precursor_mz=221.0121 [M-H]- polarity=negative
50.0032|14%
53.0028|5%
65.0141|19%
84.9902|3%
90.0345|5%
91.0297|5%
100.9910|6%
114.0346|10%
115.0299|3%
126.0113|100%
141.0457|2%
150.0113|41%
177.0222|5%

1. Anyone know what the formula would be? C10H7ClN2O2
2. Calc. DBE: 8
3. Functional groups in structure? carboxylic acid, benzene ring, pyrazole, aryl chloride
4. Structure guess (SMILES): O=C(O)c1cnn(-c2cccc(Cl)c2)c1
5. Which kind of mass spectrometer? Orbitrap ID-X
6. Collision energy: NCE 60%
